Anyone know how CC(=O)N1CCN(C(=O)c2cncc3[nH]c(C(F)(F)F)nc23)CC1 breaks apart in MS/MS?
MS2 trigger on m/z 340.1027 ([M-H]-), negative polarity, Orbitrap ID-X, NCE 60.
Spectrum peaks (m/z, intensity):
'41.9981': 56 = CNO-
'58.0292': 53 = C2H4NO-
'160.0122': 502
'184.0123': 405 = C7HF3N3-
'185.0201': 999
'186.0278': 873 = C7H3F3N3-
'188.0072': 202
'199.0357': 443
'211.0231': 295 = C8H2F3N4-
'212.0437': 74
'228.0388': 89 = C9H5F3N3O-
'239.0544': 64 = C10H6F3N4-
'241.0330': 63
'243.0492': 51
'253.0336': 57
'255.0494': 305 = C10H6F3N4O-
'267.0494': 66 = C11H6F3N4O-
'280.0812': 43 = C12H9F3N5-
'298.0918': 701 = C12H11F3N5O-
'340.1023': 134 = C14H13F3N5O2-
